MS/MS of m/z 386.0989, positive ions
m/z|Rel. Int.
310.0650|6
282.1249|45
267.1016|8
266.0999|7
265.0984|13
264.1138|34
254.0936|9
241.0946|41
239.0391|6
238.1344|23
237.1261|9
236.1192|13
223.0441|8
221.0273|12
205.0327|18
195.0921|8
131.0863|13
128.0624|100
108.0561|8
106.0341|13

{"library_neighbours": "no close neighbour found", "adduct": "[M+H]+", "formula": "C16H17F2N3O4S", "precursor_ion": "C16H18F2N3O4S+", "fragments": "239.0391 C11H11O4S+; 108.0561 C5H6N3+", "groups": "carboxylic acid; sulfonamide; benzene ring; pyrazole", "smiles": "Cc1[nH]nc(C(F)F)c1NS(=O)(=O)c1cc(C(=O)O)cc2c1CCCC2", "name": "4-{[3-(difluoromethyl)-5-methyl-1H-pyrazol-4-yl]sulfamoyl}-5,6,7,8-tetrahydronaphthalene-2-carboxylic acid", "instrument": "Bruker timsTOF Pro 2", "collision_energy": "40 eV", "ccs": "183.8"}
